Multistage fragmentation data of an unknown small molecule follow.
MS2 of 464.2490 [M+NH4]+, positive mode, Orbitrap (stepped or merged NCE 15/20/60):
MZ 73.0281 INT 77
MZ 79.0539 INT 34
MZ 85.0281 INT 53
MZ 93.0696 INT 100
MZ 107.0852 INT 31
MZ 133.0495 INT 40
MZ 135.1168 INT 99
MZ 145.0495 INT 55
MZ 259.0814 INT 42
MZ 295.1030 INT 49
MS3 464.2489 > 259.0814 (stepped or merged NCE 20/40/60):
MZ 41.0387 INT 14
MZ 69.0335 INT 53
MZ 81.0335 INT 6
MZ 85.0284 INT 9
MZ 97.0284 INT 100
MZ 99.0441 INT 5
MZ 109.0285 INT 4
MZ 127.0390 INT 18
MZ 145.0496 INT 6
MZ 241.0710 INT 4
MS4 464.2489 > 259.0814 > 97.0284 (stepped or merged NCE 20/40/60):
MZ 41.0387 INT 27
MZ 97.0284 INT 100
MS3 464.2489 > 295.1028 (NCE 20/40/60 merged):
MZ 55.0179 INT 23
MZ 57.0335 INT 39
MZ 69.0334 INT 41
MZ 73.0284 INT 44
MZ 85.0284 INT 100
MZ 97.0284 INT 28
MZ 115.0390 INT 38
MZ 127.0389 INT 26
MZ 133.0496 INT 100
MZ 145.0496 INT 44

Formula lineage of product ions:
C21H38NO10+ -(C10H23NO3)-> C11H15O7+ -(C6H10O5)-> C5H5O2+
C21H38NO10+ -(C10H19NO)-> C11H19O9+
1. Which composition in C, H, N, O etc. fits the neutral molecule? C21H34O10
2. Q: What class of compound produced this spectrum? Terpene glycosides
3. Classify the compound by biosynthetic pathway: Terpenoids > Monoterpenoids > Pinane monoterpenoids
4. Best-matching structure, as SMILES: C1=C(COC2OC(COC3OCC(O)C(O)C3O)C(O)C(O)C2O)C2CC(C1)C2(C)C
5. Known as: [(1S,5R)-6,6-Dimethylbicyclo[3.1.1]hept-2-en-2-yl]methyl 6-O-alpha-L-arabinopyranosyl-beta-D-glucopyranoside
